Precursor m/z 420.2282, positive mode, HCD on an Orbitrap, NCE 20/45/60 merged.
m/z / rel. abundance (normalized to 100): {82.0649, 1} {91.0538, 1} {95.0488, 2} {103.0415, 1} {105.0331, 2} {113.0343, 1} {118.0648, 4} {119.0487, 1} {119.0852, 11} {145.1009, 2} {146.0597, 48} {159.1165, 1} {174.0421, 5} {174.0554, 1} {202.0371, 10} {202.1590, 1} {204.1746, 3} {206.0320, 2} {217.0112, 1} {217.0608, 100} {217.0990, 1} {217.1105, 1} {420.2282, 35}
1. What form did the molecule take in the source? [M+H]+
2. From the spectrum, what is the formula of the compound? C25H29N3O3
3. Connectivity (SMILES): Cc1ccc(CC2CCN(C(=O)c3ccc(C4(C)NC(=O)NC4=O)cc3)CC2)cc1C
